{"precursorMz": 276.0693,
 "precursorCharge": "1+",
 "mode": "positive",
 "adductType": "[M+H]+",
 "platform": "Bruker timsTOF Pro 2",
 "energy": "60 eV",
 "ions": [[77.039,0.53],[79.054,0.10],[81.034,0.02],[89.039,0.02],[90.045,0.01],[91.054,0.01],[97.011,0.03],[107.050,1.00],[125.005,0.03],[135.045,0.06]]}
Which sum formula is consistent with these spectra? C14H13NO3S. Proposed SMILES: Cc1cscc1C(=O)NCc1ccc(C(=O)O)cc1.
